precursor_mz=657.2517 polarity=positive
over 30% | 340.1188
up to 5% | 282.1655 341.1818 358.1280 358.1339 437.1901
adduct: [2M+Na]+
formula: C17H20ClN3O
instrument: Bruker timsTOF Pro 2
collision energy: 60 eV
ccs: 264.8
